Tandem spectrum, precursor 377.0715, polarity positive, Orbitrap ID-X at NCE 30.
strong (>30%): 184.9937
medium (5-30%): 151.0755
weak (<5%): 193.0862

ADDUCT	[M+H]+
CANDIDATE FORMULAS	C18H17ClN2O3S (-1.6 ppm), C12H16ClF3N2O6 (-1.8 ppm), C9H19ClFN6O3PS (-1.9 ppm); 91 CHNOPSFCl formulas within 5 ppm
FORMULA	C18H17ClN2O3S
FRAGMENTS	184.9937 C7H6ClN2S+; 151.0755 C9H11O2+
SMILES	Clc1ccc2nc(NC(=O)CCc3ccc(OC)c(OC)c3)sc2c1
